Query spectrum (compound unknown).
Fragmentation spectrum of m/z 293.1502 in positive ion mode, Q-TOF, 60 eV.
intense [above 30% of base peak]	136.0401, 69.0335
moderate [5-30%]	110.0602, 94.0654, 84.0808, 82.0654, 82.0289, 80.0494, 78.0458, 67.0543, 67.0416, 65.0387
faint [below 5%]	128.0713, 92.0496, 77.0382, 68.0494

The [M+H]+ assignment implies a neutral mass of 293.1502 - 1.0073 = 292.1429 Da.
How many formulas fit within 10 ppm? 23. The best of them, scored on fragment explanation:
C15H20N2O4 +2.1 ppm, 100%
C13H25FN2S2 -4.8 ppm, 70%
C13H17FN6O -6.4 ppm, 100%
Parsimony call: C15H20N2O4 (+2.1 ppm, RDBE 7) beats C13H17FN6O, which covers the fragments equally but needs more heteroatom kinds.
Can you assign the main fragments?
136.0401 C7H6NO2+, loss of C8H15NO2
84.0808 C5H10N+, loss of C10H11NO4; tetrahydropyridinium (piperidine type)
82.0654 C5H8N+, loss of C10H13NO4
69.0335 C4H5O+, loss of C11H16N2O3
67.0543 C5H7+, loss of C10H14N2O4
Give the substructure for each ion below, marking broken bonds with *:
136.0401 *C(=O)c1cc(C2CC2)on1
84.0808 *C1CCCN(*)C1
82.0654 *C1CCCN(*)C1
The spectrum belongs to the C15H20N2O4 compound CCOC(=O)C1CCCN(C(=O)c2cc(C3CC3)on2)C1.
